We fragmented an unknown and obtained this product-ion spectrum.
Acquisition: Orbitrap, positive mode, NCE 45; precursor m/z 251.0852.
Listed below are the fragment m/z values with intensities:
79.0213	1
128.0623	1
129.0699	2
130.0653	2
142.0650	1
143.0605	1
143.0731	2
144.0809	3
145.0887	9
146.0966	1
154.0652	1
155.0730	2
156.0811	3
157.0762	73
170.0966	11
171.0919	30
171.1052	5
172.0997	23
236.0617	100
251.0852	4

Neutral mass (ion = [M+H]+): 251.0852 - 1.0073 = 250.0779 Da.
10 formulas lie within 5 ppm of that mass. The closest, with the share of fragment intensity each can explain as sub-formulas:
C10H8F2N6 +0.3 ppm, 70%
C12H14N2O2S +1.3 ppm, 98%
C7H9F3N6O -4.3 ppm, 48%
Second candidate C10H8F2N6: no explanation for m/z 170.0966. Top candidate C12H14N2O2S: C12H12N+.
With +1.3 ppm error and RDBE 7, C12H14N2O2S fits the fragments better than the alternatives.
What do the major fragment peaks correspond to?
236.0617 C11H12N2O2S+, loss of a methyl radical (CH3)
171.1052 C12H13N+, loss of H2NO2S
170.0966 C12H12N+, loss of H3NO2S
Substructures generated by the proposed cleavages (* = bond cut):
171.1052 *c1cccc2c(N(C)C)cccc12
170.0966 *c1cccc2c(N(C)C)cccc12
Final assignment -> Dansylamide, C12H14N2O2S, c12cccc(S(N)(=O)=O)c1cccc2N(C)C
